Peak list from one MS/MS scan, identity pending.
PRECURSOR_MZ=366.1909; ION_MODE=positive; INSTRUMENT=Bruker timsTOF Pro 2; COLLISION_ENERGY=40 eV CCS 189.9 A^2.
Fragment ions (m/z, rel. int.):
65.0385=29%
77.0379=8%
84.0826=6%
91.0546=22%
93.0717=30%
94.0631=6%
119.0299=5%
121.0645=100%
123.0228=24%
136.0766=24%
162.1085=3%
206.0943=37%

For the [M+Na]+ case the neutral comes to 366.1909 - 22.9892 = 343.2017 Da.
How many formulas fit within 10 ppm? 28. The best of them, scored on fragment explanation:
C16H30N3O3P -2.3 ppm, 89%
C18H25N5O2 +2.5 ppm, 97%
C17H30ClN3O2 -2.8 ppm, 89%
C23H25N3 -9.2 ppm, 89%
Of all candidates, C18H25N5O2 explains the product ions best (+2.5 ppm, RDBE 9).
My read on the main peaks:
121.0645 C8H9O+, loss of C10H16N5NaO
94.0631 C4H9NNa+, loss of C14H16N4O2
93.0717 C7H9+, loss of C11H16N5NaO2
91.0546 C7H7+, loss of C11H18N5NaO2; benzyl/tropylium
84.0826 C5H10N+, loss of C13H15N4NaO2
77.0379 C6H5+, loss of C12H20N5NaO2; phenyl
65.0385 C5H5+, loss of C13H20N5NaO2
Formula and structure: C18H25N5O2; COc1ccccc1Cn1nnnc1N1CCOCC(C2CCC2)C1
